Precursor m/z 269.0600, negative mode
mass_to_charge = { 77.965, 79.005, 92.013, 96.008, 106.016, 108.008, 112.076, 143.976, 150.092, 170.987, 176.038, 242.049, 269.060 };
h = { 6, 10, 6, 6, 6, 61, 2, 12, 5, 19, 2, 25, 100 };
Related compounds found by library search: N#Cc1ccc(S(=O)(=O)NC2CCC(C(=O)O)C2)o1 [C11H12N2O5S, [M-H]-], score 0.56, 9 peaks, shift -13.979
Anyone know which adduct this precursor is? [M-H]-
Which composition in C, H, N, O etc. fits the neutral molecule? C11H14N2O4S
Ion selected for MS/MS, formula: C11H13N2O4S-
Write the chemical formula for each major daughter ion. 242.049 C10H12NO4S-, 170.987 C5H3N2O3S-, 143.976 C4H2NO3S-
Which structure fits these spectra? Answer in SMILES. N#Cc1ccc(S(=O)(=O)NCC2(O)CCCC2)o1
Instrument: Bruker timsTOF Pro 2
Which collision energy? 20/40/60 eV combined
Collision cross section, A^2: 168.9
